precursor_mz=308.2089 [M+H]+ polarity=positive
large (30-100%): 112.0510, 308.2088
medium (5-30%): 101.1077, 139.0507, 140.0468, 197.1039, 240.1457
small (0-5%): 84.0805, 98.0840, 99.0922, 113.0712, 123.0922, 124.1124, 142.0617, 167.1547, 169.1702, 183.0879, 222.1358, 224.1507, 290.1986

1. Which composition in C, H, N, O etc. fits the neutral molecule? C15H25N5O2
2. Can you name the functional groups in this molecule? amide; tertiary amine
3. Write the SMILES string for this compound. Cn1cnn(CC(=O)N2CCCN(C3CCCC3)CC2)c1=O
4. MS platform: Bruker timsTOF Pro 2
5. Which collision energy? 20/40/60 eV combined
6. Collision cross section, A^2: 166.1
